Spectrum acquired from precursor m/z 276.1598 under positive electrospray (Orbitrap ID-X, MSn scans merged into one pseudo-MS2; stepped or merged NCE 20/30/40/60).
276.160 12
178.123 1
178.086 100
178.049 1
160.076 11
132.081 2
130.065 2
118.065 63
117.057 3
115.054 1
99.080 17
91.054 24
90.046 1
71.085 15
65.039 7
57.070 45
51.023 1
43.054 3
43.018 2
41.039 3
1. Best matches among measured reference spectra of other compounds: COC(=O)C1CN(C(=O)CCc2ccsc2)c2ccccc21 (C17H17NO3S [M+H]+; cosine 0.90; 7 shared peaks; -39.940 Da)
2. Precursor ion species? [M+H]+
3. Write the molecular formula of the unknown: C16H21NO3
4. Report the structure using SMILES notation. O=C(CC(C)(C)C)N1CC(CC(=O)O)c2ccccc21
